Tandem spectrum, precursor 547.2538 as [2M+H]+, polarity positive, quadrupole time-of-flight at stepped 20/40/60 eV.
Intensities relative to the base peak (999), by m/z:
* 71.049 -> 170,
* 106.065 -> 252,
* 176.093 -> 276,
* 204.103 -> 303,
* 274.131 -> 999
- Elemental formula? C13H15N5O2
- Fragment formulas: 274.131 C13H16N5O2+; 204.103 C12H14NO2+; 176.093 C8H10N5+
- Name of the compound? N-{4-[(1H-1,2,3,4-tetrazol-5-yl)methyl]phenyl}oxolane-2-carboxamide
- Assigned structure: O=C(Nc1ccc(Cc2nnn[nH]2)cc1)C1CCCO1
